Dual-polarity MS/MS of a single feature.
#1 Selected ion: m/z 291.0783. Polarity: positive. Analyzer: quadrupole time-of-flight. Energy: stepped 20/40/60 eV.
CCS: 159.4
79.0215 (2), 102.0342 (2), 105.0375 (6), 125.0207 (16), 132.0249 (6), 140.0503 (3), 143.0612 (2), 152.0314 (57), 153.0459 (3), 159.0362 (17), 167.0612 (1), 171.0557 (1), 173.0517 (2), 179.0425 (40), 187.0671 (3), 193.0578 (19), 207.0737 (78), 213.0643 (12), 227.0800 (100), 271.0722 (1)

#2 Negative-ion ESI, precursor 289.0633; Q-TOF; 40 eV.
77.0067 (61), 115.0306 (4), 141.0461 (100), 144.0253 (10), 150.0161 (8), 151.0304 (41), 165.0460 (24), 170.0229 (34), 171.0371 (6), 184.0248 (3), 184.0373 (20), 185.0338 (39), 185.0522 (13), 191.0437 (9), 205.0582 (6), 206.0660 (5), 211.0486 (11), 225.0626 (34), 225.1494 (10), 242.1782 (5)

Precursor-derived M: 290.0710 from 291.0783 as [M+H]+; 290.0706 from 289.0633 as [M-H]-.
MolecularFormula: C12H13F3N2OS
Which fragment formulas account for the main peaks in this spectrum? from the [M+H]+ precursor, 227.0800 C11H10F3N2+; 213.0643 C10H8F3N2+; 187.0671 C11H8FN2+; 132.0249 C8H3FN+; 105.0375 C4H9OS+
Suggested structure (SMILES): CC(CS(C)=O)Nc1cc(C#N)ccc1C(F)(F)F
